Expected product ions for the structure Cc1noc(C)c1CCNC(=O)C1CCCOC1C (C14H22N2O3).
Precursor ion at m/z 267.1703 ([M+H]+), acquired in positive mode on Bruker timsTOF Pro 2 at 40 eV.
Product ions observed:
{71.050  7 = C4H7O+ / 79.055  9 = C6H7+ / 81.071  17 = C6H9+ / 82.066  100 = C5H8N+ / 98.084  3 = C5H10N2+ / 99.081  25 = C6H11O+ / 112.076  12 = C6H10NO+ / 124.076  73 = C7H10NO+ / 126.092  2 = C7H12NO+ / 141.103  53 = C7H13N2O+ / 167.082  8 = C8H11N2O2+}
Collision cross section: 160.2
